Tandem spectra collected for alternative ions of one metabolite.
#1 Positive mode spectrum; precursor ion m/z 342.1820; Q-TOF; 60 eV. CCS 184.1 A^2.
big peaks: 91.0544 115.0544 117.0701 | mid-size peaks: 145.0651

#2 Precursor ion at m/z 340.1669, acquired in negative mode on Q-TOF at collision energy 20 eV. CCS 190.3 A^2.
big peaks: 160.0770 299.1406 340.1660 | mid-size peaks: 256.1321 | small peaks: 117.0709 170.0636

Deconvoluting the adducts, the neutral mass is 341.1747 from 342.1820 as [M+H]+, 341.1742 from 340.1669 as [M-H]-.
Formula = C19H23N3O3
Fragments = from the [M-H]- precursor, 299.1406 C17H19N2O3-, 256.1321 C16H18NO2-, 160.0770 C10H10NO-
Smiles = c12c(cccc1C(=O)NC(c1nc(C)no1)C1CCOCC1)CCC2
Name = N-[(3-methyl-1,2,4-oxadiazol-5-yl)(oxan-4-yl)methyl]-2,3-dihydro-1H-indene-4-carboxamide
